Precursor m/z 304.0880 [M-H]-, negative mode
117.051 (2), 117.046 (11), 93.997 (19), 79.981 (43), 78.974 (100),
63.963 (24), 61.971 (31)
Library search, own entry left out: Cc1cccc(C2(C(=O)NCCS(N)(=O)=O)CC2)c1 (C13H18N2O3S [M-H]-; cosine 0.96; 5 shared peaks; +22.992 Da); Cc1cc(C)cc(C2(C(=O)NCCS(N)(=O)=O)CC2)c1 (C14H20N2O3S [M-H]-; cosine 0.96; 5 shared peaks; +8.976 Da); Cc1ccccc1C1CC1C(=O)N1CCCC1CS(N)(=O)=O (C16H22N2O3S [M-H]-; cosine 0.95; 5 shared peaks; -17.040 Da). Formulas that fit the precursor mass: C13H21ClNO3P (+1.7 ppm), C13H15N5O2S (+2.1 ppm), C12H20Cl2F3N (+9.1 ppm); 48 CHNOPSFCl formulas within 10 ppm. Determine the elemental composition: C13H15N5O2S. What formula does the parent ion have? C13H14N5O2S-. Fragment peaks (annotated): 93.997 CH4NO2S-; 79.981 H2NO2S-; 78.974 HNO2S-; 63.963 O2S-; 61.971 NOS-. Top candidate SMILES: Cc1cc2nc(NCCS(N)(=O)=O)c3ccccc3n2n1. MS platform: Bruker timsTOF Pro 2. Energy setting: 60 eV. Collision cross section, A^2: 173.1.
